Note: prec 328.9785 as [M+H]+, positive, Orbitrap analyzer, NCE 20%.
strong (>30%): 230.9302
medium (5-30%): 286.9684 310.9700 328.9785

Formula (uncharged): C11H9IN2O2
SMILES: Cc1cc(NC(=O)c2cccc(I)c2)no1
